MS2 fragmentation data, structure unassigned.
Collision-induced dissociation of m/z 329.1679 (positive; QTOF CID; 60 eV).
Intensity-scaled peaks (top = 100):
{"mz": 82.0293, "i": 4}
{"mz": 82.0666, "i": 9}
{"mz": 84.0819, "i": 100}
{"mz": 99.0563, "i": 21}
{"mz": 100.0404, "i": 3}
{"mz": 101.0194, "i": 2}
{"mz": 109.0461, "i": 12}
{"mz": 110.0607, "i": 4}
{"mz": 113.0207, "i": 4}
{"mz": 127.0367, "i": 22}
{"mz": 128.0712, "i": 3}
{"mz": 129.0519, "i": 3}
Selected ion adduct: [M+H]+. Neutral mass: 328.1598. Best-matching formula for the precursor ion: C16H23F2N2O3+. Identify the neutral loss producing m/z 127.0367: C9H18N2O3. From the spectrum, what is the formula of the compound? C16H22F2N2O3. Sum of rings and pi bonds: 6. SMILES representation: CCOC1CCN(C(=O)NCCOc2ccc(F)c(F)c2)CC1.
